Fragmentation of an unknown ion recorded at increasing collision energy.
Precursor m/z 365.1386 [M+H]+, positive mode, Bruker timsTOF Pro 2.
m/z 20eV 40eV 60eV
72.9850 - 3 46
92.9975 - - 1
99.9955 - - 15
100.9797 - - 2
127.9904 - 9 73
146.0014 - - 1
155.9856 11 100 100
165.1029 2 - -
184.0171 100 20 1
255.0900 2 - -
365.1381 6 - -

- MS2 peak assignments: 155.9856 C6H3ClNO2+; 127.9904 C5H3ClNO+; 99.9955 C4H3ClN+
- Determine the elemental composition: C17H21ClN4O3
- 2D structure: CCOc1ncc(C(=O)NC(c2nc(C3CC3)no2)C(C)C)cc1Cl
